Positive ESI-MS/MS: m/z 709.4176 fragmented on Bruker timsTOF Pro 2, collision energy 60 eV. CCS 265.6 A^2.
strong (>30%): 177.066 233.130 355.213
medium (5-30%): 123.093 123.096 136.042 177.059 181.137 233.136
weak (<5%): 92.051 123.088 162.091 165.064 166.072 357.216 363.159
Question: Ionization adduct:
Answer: [2M+H]+
Question: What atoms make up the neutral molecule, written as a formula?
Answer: C20H26N4O2
Question: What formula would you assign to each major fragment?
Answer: 181.137 C10H17N2O+; 136.042 C7H6NO2+; 123.093 C7H11N2+; 92.051 C6H6N+
Question: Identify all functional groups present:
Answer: amide; tertiary amine; pyridine
Question: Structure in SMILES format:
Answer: Cc1cc(C(=O)N2CCCC(N(C)Cc3ccccn3)CC2)cc(O)n1
Question: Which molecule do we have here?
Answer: 6-methyl-4-(4-{methyl[(pyridin-2-yl)methyl]amino}azepane-1-carbonyl)pyridin-2-ol
